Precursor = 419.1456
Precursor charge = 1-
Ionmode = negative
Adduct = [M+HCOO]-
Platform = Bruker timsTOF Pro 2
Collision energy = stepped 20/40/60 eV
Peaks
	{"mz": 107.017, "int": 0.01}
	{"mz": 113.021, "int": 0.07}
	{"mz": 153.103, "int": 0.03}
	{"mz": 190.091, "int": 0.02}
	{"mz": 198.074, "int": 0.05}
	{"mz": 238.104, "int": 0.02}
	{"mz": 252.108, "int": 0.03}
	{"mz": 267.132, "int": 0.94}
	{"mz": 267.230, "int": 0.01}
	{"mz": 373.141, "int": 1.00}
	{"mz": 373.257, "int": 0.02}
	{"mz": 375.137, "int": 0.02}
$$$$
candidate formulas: C17H24F2N2O3S (-0.5 ppm), C20H20F6 (+1.3 ppm), C12H20ClFN10O (-5.4 ppm); 104 CHNOPSFCl formulas within 10 ppm
formula: C17H24F2N2O3S
smiles: CCCS(=O)(=O)N1CCCC(C(=O)NC(C)c2ccc(F)c(F)c2)C1
name: N-[1-(3,4-difluorophenyl)ethyl]-1-(propane-1-sulfonyl)piperidine-3-carboxamide
